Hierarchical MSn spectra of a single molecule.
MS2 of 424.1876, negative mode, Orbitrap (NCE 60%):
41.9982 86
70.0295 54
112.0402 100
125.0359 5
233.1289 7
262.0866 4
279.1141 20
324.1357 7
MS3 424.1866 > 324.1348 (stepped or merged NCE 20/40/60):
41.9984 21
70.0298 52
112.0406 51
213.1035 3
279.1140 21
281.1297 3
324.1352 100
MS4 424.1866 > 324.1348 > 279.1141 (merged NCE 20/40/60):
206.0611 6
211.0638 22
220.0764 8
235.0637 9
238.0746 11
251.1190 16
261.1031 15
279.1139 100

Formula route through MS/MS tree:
C23H26N3O5- -(C5H8O2)-> C18H18N3O3- -(CH3NO)-> C17H15N2O2-
ADDUCT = [M-H]-
FORMULA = C23H27N3O5
SMILES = CC(C)(C)OC(=O)NCCCC#Cc1cccc2c1CN(C1CCC(=O)NC1=O)C2=O
NAME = tert-Butyl (5-(2-(2,6-dioxopiperidin-3-yl)-1-oxoisoindolin-4-yl)pent-4-yn-1-yl)carbamate
